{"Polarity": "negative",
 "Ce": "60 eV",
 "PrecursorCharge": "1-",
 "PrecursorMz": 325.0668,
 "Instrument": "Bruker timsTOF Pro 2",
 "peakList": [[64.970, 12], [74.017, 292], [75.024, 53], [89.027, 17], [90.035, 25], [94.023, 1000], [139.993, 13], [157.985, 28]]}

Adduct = [M-H]-
Formula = C14H15FN2O4S
Smiles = N#CCCN(CC1CC1)S(=O)(=O)c1ccc(C(=O)O)cc1F
